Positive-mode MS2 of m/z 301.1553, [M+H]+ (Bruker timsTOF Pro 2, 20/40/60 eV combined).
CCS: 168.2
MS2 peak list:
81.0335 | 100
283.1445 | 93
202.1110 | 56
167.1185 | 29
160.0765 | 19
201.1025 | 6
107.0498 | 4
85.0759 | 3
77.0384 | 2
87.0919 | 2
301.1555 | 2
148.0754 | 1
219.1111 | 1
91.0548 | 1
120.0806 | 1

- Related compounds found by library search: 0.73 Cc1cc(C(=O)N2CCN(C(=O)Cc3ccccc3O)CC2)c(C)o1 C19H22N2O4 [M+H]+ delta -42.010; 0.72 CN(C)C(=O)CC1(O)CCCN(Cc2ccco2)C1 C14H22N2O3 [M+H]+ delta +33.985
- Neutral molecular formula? C17H20N2O3
- Compound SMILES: O=C(Cc1ccccc1O)N1CCN(Cc2ccco2)CC1
- Name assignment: 1-{4-[(furan-2-yl)methyl]piperazin-1-yl}-2-(2-hydroxyphenyl)ethan-1-one
